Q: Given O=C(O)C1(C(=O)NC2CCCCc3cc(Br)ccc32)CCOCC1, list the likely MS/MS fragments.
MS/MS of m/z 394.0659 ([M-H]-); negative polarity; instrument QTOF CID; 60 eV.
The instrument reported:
[78.920] 1.000 Br-, [98.062] 0.246 C5H8NO-, [128.073] 0.329 C6H10NO2-
Collision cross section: 189.0
